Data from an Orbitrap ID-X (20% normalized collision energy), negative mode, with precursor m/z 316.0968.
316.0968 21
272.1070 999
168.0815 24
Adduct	[M-H]-
Neutral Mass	317.1052
Formula	C20H15NO3
Precursor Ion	C20H14NO3-
Fragments	272.1070 C19H14NO-
Class	Benzene and substituted derivatives / Anilides
Smiles	O=C(O)c1ccccc1C(=O)Nc1ccc(-c2ccccc2)cc1
Name	Kartogenin
